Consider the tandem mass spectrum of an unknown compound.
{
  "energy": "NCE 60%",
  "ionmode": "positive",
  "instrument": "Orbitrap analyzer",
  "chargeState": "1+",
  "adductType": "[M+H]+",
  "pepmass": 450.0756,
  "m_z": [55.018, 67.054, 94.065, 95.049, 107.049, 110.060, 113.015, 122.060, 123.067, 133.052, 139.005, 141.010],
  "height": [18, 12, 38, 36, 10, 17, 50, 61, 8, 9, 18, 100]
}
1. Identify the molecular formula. C21H20ClNO6S
2. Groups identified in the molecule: amide, sulfone, methoxy, benzene ring, furan, aryl chloride
3. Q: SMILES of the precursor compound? COc1ccc(S(=O)(=O)C(CNC(=O)COc2ccc(Cl)cc2)c2ccco2)cc1
